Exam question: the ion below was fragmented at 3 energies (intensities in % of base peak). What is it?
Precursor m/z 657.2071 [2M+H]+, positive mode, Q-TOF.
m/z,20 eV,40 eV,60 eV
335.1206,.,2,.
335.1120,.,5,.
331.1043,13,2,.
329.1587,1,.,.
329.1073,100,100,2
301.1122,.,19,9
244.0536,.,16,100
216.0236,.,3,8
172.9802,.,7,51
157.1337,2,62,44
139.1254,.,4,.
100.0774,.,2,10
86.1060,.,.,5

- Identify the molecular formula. C15H18ClFN2O3
- Structural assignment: CCC1C(=O)N(CC)CCN1C(=O)c1cc(F)c(O)c(Cl)c1
